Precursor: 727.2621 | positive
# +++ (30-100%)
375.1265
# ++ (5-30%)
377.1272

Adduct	[2M+Na]+
Neutral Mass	352.1358
Formula	C19H20N4OS
Instrument	Bruker timsTOF Pro 2
Collision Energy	40 eV
Ccs	273.8
